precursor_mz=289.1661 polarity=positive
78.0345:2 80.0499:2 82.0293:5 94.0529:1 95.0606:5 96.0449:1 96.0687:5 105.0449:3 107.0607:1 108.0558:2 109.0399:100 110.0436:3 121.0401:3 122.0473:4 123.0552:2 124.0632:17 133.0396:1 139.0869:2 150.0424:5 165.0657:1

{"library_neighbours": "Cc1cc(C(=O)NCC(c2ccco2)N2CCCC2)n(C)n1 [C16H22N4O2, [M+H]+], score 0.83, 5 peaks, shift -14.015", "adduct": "[M+H]+", "candidate_formulas": "C7H22ClFN8O (-0.3 ppm), C15H20N4O2 (+0.7 ppm), C10H21ClN8 (+3.7 ppm), C9H22F2N4O4 (-7.2 ppm); 15 CHNOPSFCl formulas within 10 ppm", "formula": "C15H20N4O2", "fragments": "150.0424 C7H6N2O2+, 124.0632 C6H8N2O+, 109.0399 C5H5N2O+, 96.0687 C5H8N2+, 95.0606 C5H7N2+", "groups": "amide; methoxy; pyridine; pyrazole", "smiles": "COc1ccc(NC(=O)c2cnn(C(C)C)c2C)c(C)n1", "instrument": "Bruker timsTOF Pro 2", "collision_energy": "60 eV", "ccs": "174.8"}
